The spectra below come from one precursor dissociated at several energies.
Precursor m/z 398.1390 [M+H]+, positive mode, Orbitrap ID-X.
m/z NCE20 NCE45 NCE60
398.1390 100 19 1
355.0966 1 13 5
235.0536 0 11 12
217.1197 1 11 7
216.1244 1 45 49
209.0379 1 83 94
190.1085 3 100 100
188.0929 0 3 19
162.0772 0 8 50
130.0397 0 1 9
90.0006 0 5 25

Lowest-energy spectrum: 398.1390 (C18H20N7O2S+) on top. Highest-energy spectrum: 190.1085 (C9H12N5+) on top.
MS2 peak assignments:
355.0966 C16H15N6O2S+; 235.0536 C11H11N2O2S+; 217.1197 C10H13N6+; 216.1244 C11H14N5+; 209.0379 C9H9N2O2S+; 190.1085 C9H12N5+; 188.0929 C9H10N5+; 162.0772 C7H8N5+
MolecularFormula:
C18H19N7O2S
Inferred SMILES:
N1=C(N2CCN(c3ncnc4c3ncn4CC)CC2)c2ccccc2S1(=O)=O
